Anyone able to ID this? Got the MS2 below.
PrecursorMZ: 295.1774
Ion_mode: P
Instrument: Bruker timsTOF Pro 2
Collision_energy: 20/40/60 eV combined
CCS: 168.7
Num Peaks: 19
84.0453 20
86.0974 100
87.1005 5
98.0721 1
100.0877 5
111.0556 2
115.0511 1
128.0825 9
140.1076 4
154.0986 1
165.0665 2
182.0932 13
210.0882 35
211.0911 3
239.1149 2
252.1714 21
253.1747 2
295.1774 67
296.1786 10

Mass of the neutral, [M+H]+ basis: 295.1774 - 1.0073 = 294.1701 Da
My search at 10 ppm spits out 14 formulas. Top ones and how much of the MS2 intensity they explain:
C14H22N4O3 +3.2 ppm, 37%
C12H24F2N4S +3.9 ppm, 15%
C9H23ClN8O +6.1 ppm, 12%
C8H23N8O2P +6.7 ppm, 7%
C9H20F2N8O -9.1 ppm, 6%
m/z 252.1714: C13H22N3O2+ (C14H22N4O3); unassigned (C12H24F2N4S).
The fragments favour C14H22N4O3 (+3.2 ppm; RDBE 6).
Peak-by-peak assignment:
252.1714 C13H22N3O2+, loss of isocyanic acid (CHNO)
210.0882 C9H12N3O3+, loss of C5H11N
182.0932 C8H12N3O2+, loss of C6H11NO
86.0974 C5H12N+, loss of C9H11N3O3
84.0453 C4H6NO+, loss of C10H17N3O2
Substructure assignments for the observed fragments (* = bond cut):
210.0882 *C(=O)CC(*)C(=O)NCC(C)c1ncon1
86.0974 *CN(*)CC(C)C
Best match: CC(C)CN1CC(C(=O)NCC(C)c2ncon2)CC1=O [C14H22N4O3]
